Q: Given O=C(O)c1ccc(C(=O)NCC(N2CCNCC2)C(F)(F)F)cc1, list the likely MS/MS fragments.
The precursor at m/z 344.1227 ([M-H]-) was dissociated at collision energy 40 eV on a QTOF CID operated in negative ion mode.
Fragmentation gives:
productMz = { 120.0454, 132.0457, 147.0252, 154.0300, 167.0315, 170.0612, 194.0423, 214.0492 };
rel = { 24, 12, 20, 10, 100, 8, 48, 14 };
assignment = ["C7H6NO-", "C8H6NO-", "", "", "", "", "C10H6F2NO-", "C10H7F3NO-"]
